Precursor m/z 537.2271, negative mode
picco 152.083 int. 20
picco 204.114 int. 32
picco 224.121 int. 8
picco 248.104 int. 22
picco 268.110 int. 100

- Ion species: [2M-H]-
- What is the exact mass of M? 269.1176
- Neutral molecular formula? C12H16FN3O3
- What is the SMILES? N1(C(=O)c2cnn(CCC)c2)CCC(F)(C(=O)O)C1
- Instrument: Bruker timsTOF Pro 2
- Which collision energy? 40 eV
- CCS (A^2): 218.7
